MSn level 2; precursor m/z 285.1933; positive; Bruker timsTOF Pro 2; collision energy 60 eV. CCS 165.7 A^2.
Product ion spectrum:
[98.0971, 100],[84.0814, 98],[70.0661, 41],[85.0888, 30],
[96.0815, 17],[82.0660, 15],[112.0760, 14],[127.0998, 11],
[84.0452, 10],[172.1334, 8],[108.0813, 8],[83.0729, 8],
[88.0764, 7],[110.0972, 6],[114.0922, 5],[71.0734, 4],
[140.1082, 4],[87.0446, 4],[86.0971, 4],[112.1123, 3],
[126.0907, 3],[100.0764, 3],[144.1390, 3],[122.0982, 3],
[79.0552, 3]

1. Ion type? [M+H]+
2. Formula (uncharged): C13H24N4O3
3. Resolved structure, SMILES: COCC1CN(Cc2nc(N(C)C)no2)CC(C)(C)O1
